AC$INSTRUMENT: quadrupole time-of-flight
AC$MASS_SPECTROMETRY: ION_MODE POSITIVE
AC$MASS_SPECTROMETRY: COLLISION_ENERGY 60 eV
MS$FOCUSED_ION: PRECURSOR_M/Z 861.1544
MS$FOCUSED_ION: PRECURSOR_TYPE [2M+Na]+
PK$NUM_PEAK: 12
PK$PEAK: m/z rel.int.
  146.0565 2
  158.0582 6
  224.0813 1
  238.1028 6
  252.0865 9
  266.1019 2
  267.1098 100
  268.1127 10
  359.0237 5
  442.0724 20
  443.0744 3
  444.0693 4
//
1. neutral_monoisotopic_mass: 419.0819
2. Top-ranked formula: C18H18ClN5O3S
3. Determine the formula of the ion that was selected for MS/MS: C36H36Cl2N10NaO6S2+
4. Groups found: methoxy, aniline nitrogen, sulfonamide, benzene ring, aryl chloride
5. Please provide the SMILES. COc1ccccc1N(Cc1nnnn1C1CC1)S(=O)(=O)c1cccc(Cl)c1
